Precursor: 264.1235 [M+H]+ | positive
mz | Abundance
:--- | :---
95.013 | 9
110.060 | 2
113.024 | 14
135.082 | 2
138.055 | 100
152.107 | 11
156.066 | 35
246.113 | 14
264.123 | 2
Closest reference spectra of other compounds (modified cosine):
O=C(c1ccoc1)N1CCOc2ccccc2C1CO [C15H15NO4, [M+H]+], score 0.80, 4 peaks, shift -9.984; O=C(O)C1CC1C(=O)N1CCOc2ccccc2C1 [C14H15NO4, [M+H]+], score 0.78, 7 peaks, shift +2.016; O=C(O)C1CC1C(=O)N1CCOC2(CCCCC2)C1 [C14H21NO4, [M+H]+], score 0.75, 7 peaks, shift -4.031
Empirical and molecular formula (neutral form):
C14H17NO4
MS2 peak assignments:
246.113 C14H16NO3+; 156.066 C7H10NO3+; 152.107 C9H14NO+; 138.055 C7H8NO2+; 113.024 C5H5O3+
Annotated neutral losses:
H2O (water) to 246.113
What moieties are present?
carboxylic acid; amide; benzene ring
Which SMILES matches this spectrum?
Cc1ccccc1OCCNC(=O)C1CC1C(=O)O
Instrument:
Bruker timsTOF Pro 2
Which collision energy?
20 eV
CCS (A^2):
163.3
